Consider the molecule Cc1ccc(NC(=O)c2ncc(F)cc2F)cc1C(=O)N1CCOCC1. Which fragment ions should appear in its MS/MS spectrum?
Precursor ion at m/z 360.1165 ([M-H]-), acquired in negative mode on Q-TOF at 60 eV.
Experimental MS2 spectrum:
74.004(1.00), 114.016(0.13), 94.010(0.07), 226.055(0.05)
